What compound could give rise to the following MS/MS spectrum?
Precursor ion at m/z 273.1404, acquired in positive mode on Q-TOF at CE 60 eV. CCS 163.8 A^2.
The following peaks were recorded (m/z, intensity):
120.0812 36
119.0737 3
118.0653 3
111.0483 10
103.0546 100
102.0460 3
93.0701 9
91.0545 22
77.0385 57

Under [M+H]+, neutral M equals 273.1404 - 1.0073 = 272.1331 Da.
Accurate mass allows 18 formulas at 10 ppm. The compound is C16H17FN2O (+2.3 ppm, 9 rings plus double bonds).
Fragment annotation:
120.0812 C8H10N+, loss of C8H8FNO; phenylalanine immonium
111.0483 C6H6FN+, loss of C10H12NO
103.0546 C8H7+, loss of C8H11FN2O
91.0545 C7H7+, loss of C9H11FN2O; benzyl/tropylium
77.0385 C6H5+, loss of C10H13FN2O; phenyl
Fragment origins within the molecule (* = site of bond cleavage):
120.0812 *C(N)Cc1ccccc1
111.0483 *N(*)c1ccc(F)cc1
103.0546 *C(*)Cc1ccccc1
91.0545 *Cc1ccccc1
Our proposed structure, CN(C(=O)C(N)Cc1ccccc1)c1ccc(F)cc1, matches the formula C16H17FN2O.
